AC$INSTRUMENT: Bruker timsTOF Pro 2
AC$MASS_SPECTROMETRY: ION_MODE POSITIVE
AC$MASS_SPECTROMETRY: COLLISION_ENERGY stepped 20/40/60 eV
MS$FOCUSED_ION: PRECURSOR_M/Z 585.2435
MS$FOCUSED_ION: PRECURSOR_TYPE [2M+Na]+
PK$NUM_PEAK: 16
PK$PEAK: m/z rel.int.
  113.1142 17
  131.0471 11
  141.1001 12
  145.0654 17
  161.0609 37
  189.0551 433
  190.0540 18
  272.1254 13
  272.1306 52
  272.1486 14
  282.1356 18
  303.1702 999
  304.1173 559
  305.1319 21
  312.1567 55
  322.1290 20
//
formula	C15H15N5O
fragments	304.1173 C15H15N5NaO+
smiles	C1(C#N)CCCC1NC(=O)c1cnn(-c2cccnc2)c1
